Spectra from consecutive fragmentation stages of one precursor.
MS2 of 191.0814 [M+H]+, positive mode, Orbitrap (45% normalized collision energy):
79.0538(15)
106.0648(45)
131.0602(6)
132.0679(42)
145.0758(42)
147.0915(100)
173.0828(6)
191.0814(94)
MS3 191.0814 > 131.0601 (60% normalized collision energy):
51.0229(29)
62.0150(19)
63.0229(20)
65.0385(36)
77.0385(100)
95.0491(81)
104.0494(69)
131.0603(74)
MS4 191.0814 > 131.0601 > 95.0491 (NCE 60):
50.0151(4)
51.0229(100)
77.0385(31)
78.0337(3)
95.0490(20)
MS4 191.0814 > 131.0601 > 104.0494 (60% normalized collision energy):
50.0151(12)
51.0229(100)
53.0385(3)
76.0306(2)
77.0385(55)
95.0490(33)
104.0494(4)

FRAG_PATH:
C10H11N2O2+ -(C2H4O2)-> C8H7N2+ -(CHN)-> C7H6N+
Question: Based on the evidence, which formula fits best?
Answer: C10H10N2O2
Question: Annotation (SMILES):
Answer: Cc1nc2cc(C(=O)O)ccc2n1C
